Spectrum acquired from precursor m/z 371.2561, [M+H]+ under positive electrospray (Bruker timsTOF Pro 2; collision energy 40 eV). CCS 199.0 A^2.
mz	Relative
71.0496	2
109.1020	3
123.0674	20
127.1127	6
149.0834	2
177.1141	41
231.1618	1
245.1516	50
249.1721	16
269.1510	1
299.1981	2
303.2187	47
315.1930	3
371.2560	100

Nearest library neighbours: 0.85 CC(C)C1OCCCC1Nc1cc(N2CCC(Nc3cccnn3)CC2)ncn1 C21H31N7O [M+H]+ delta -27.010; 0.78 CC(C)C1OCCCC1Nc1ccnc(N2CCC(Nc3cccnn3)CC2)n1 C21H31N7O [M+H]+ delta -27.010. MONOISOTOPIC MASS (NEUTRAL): 370.2481. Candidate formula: C20H30N6O. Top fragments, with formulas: 303.2187 C17H27N4O+; 249.1721 C13H21N4O+; 245.1516 C12H17N6+; 177.1141 C9H13N4+; 123.0674 C5H7N4+. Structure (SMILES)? CC(C)C1OCCCC1Nc1cc(N2CCC(n3cccn3)CC2)ncn1.
